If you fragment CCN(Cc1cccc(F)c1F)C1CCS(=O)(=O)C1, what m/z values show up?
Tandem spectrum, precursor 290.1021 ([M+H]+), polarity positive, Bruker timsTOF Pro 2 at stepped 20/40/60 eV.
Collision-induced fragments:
mz: 101.0198,107.0294,127.0356,162.0585,290.1023
Abundance: 81,49,999,22,202
Collision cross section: 158.7
